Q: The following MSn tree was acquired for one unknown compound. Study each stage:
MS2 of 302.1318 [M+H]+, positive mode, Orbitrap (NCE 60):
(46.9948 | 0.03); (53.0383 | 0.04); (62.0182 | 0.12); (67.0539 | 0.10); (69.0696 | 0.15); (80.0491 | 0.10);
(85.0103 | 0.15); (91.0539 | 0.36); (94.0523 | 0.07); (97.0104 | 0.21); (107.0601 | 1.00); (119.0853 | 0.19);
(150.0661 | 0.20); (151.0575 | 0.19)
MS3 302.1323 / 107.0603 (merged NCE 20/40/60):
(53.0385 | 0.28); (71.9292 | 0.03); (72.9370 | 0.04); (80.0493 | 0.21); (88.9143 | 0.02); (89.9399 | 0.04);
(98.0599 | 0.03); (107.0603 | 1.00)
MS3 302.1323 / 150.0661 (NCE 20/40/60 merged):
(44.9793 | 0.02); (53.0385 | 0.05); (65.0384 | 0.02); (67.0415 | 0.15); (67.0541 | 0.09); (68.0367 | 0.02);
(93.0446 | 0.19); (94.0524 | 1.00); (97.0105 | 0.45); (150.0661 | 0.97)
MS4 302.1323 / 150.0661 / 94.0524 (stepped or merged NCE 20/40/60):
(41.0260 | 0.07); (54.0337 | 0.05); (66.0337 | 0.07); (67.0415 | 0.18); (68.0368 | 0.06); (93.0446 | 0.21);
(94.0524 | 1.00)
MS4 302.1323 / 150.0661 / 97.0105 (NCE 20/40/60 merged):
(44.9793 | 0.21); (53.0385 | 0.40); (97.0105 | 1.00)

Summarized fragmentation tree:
C16H20N3OS+, minus C10H13NOS gives C6H7N2+
C16H20N3OS+, minus C9H12S gives C7H8N3O+, minus C2H2NO gives C5H6N2+
formula	C16H19N3OS
smiles	O=C(NCCc1cncnc1)C1(c2cccs2)CCCC1
